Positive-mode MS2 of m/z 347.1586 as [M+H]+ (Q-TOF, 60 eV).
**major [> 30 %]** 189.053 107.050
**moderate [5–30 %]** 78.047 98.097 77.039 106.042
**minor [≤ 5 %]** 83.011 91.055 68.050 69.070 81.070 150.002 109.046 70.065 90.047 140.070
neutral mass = 346.1504
precursor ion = C16H22F3N2O3+
fragments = 189.053 C9H8F3O+; 106.042 C7H6O+; 98.097 C6H12N+; 91.055 C7H7+; 83.011 C2H2F3+; 78.047 C6H6+; 77.039 C6H5+; 68.050 C4H6N+
diagnostic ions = 91.055 = benzyl/tropylium, 77.039 = phenyl
formula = C16H21F3N2O3
rdbe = 6
groups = alcohol; urea; benzene ring; pyrrolidine; trifluoromethyl
smiles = CC(O)C1CCN(C(=O)NCc2ccc(OCC(F)(F)F)cc2)C1
